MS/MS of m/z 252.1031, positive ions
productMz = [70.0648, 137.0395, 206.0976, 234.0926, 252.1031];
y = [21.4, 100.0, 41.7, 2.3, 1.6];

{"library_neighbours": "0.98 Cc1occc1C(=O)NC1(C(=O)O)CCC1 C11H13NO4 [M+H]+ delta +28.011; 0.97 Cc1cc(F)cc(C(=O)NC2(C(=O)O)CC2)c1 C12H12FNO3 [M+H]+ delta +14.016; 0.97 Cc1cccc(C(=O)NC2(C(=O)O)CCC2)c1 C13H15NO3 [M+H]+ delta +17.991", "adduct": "[M+H]+", "neutral_mass": "251.0958", "formula": "C13H14FNO3", "fragments": "206.0976 C12H13FNO+; 137.0395 C8H6FO+; 70.0648 C4H8N+", "neutral_losses": "CH2O2 (formic acid (or H2O + CO)) to 206.0976", "groups": "carboxylic acid, amide, benzene ring, aryl fluoride", "smiles": "Cc1cc(F)cc(C(=O)NC2(C(=O)O)CCC2)c1", "instrument": "Orbitrap ID-X", "collision_energy": "20% (normalized)"}
